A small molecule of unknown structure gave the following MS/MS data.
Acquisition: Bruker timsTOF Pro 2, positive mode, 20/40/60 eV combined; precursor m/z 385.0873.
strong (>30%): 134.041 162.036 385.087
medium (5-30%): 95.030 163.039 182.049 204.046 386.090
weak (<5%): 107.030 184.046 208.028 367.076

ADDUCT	[M+H]+
FRAGMENTS	204.046 C11H7FNO2+, 162.036 C9H5FNO+, 134.041 C8H5FN+
FORMULA	C19H14ClFN4O2
GROUPS	amide, benzene ring, imidazole, aryl fluoride, aryl chloride
SMILES	Cc1onc(-c2ccc(F)cc2)c1C(=O)Nc1nc2cc(Cl)ccc2n1C
